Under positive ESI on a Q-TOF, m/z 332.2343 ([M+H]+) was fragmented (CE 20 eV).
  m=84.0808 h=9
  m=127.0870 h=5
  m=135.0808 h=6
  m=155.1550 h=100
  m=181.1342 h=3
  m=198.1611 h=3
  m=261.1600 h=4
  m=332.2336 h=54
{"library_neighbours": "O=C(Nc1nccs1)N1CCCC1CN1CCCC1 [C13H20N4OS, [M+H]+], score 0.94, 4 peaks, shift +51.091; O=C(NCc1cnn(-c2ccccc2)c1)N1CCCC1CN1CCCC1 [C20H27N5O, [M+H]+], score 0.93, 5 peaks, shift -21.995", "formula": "C19H29N3O2", "fragments": "155.1550 C9H19N2+, 135.0808 C9H11O+, 84.0808 C5H10N+", "groups": "methoxy, tertiary amine, urea, benzene ring, pyrrolidine", "smiles": "c1(OC)ccccc1C(C)NC(=O)N1CCCC1CN1CCCC1"}
